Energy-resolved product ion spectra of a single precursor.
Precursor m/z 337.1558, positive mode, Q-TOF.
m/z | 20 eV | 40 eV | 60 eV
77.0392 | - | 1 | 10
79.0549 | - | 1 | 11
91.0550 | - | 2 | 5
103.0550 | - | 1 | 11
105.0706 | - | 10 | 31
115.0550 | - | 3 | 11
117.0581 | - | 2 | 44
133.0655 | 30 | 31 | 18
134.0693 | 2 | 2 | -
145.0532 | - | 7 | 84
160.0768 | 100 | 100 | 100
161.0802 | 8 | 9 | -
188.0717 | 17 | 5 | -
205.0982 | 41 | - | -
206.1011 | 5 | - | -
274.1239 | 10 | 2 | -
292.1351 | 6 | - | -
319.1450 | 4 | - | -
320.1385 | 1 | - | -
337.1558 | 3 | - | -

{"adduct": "[M+H]+", "fragments": "205.0982 C11H13N2O2+; 188.0717 C11H10NO2+; 160.0768 C10H10NO+; 145.0532 C9H7NO+; 133.0655 C9H9O+; 117.0581 C8H7N+; 115.0550 C9H7+; 105.0706 C8H9+", "formula": "C20H20N2O3", "smiles": "COc1ccc2[nH]cc(CC(=O)NC3c4ccccc4CC3O)c2c1"}
